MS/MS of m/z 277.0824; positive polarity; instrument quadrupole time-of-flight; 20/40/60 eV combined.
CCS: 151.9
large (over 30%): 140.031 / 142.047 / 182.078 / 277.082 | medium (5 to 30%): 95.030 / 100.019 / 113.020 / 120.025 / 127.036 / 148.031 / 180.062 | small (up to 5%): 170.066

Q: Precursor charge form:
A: [M+H]+
Q: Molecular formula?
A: C11H14F2N2O2S
Q: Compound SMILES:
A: CS(=O)(=O)NC1CCN(c2c(F)cccc2F)C1
